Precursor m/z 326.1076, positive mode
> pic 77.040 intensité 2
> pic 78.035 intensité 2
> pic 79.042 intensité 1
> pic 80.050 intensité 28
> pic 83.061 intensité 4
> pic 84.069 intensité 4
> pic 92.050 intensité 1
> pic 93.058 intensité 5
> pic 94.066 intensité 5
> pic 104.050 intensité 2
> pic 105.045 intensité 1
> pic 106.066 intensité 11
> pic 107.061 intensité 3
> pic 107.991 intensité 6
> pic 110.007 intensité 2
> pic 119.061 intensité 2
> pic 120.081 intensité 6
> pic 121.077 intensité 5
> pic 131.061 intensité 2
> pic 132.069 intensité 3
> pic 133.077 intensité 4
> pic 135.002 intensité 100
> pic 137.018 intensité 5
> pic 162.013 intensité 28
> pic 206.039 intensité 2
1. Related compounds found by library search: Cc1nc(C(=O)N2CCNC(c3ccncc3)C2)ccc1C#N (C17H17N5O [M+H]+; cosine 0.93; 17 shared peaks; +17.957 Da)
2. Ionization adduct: [M+H]+
3. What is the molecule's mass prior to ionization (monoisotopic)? 325.0997
4. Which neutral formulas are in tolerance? C17H21Cl2NO (+0.9 ppm), C16H15N5OS (+1.8 ppm), C14H20N3O2PS (-3.3 ppm), C8H19F4N5S2 (-4.5 ppm); 59 CHNOPSFCl formulas within 10 ppm
5. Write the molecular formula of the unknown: C16H15N5OS
6. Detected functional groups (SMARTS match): amide, secondary amine, pyridine, piperazine, thiophene, pyrimidine
7. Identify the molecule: 3-(pyridin-4-yl)-1-{thieno[3,2-d]pyrimidine-4-carbonyl}piperazine
8. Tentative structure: O=C(c1ncnc2ccsc12)N1CCNC(c2ccncc2)C1
9. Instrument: Bruker timsTOF Pro 2
10. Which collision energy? 60 eV
11. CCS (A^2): 177.7
